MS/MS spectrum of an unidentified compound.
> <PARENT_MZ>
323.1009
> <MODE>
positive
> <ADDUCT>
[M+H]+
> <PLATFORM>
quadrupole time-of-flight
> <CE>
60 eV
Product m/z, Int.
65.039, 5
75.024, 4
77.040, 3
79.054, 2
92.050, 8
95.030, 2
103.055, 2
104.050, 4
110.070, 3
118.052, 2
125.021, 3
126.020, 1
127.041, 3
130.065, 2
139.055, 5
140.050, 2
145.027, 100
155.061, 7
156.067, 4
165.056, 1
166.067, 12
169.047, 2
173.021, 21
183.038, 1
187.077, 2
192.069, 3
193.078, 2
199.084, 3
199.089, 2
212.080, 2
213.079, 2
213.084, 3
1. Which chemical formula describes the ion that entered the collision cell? C16H14F3N2O2+
2. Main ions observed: 192.069 C13H8N2+, 173.021 C8H4F3O+, 145.027 C7H4F3+, 92.050 C6H6N+
3. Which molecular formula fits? C16H13F3N2O2
4. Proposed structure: N(C(C)=O)c1cccc(NC(=O)c2ccccc2C(F)(F)F)c1
